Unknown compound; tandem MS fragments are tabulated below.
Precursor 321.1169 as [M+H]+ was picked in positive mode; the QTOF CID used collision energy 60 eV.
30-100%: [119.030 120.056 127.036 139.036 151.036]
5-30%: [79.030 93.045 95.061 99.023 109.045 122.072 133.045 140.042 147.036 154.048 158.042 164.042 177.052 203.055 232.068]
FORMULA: C15H14F2N4O2
SMILES: NC(=O)c1ccc(N2CCOC(c3ccc(F)cc3F)C2)nn1
